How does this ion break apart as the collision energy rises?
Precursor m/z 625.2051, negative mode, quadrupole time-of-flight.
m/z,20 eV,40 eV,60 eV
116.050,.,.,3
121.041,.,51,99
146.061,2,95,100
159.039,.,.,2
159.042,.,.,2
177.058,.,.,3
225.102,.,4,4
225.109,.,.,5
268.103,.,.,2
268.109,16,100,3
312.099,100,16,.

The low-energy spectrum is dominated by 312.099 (C16H14N3O4-), the high-energy spectrum by 146.061 (C9H8NO-).
ADDUCT: [2M-H]-
FRAGMENTS: 312.099 C16H14N3O4-; 268.109 C15H14N3O2-; 146.061 C9H8NO-; 121.041 C6H5N2O-
FORMULA: C16H15N3O4
NAME: 6-[(1-carbamoyl-2-phenylethyl)carbamoyl]pyridine-2-carboxylic acid
SMILES: NC(=O)C(Cc1ccccc1)NC(=O)c1cccc(C(=O)O)n1
